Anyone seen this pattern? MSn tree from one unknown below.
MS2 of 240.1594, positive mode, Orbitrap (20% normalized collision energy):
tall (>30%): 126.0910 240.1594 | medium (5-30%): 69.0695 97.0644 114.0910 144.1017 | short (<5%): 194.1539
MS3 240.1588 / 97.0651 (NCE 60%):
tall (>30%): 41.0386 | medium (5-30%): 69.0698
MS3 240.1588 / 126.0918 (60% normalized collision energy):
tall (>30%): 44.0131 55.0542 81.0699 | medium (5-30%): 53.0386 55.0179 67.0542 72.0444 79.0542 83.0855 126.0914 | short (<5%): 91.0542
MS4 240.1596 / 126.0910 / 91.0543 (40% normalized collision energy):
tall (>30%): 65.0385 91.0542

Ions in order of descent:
C13H22NO3+, minus C7H13NO2 gives C6H9O+
C13H22NO3+, minus C6H10O2 gives C7H12NO+, minus H5NO gives C7H7+
1. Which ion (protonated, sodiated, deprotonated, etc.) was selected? [M+H]+
2. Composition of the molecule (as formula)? C13H21NO3
3. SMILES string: O=C(O)C1CCC(NC(=O)C2CCCC2)CC1
